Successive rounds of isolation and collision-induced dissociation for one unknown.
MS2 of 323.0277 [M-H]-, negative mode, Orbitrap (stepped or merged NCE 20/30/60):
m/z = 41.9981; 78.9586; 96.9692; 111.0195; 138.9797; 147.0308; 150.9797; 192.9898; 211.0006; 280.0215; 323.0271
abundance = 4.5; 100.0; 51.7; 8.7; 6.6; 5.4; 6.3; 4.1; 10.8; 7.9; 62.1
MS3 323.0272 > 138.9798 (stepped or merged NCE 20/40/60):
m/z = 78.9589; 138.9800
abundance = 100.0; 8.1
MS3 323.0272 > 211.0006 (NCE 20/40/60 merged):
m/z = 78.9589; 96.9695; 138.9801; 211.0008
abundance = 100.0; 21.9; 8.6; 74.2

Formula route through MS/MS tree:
C9H12N2O9P- -(C7H8N2O4)-> C2H4O5P-
C9H12N2O9P- -(C4H4N2O2)-> C5H8O7P-
{"formula": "C9H13N2O9P", "np_class": "Carbohydrates; Nucleosides", "name": "Uridine 5'-monophosphate", "smiles": "O=c1ccn(C2OC(COP(=O)(O)O)C(O)C2O)c(=O)[nH]1"}
